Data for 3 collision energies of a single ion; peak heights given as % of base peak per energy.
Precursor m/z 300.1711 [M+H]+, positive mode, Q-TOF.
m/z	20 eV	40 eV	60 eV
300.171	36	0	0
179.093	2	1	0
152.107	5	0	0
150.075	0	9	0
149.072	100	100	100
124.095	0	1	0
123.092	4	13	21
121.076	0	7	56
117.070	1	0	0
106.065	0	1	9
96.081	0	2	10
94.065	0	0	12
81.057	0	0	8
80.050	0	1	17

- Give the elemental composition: C17H21N3O2
- 2D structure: c1(NC(=O)NC(CO)Cc2ccccc2)ccc(C)nc1C
